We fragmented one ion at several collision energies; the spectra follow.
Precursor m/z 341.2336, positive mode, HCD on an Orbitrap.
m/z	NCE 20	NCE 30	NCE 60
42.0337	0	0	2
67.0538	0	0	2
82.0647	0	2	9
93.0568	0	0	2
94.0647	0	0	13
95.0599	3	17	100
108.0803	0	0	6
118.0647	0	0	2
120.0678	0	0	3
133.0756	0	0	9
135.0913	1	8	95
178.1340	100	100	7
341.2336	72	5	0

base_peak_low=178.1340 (C10H16N3+); base_peak_high=95.0599 (C5H7N2+)
Adduct:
[M+H]+
Key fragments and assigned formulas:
178.1340 C10H16N3+, 135.0913 C8H11N2+, 95.0599 C5H7N2+, 94.0647 C6H8N+
Top-ranked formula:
C20H28N4O
Give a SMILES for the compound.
CC(C)c1ccccc1NC(=O)CN1CCC(Cc2cnn(C)c2)C1
